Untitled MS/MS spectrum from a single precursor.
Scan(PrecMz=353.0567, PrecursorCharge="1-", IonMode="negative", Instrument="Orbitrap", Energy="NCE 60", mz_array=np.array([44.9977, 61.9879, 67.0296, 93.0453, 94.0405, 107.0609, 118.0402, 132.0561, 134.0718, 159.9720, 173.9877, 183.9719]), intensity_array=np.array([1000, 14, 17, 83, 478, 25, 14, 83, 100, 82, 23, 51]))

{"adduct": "[M+HCOO]-", "formula": "C14H14Cl2N4", "smiles": "Clc1ccc(N2CCC(Nc3cnccn3)C2)cc1Cl"}
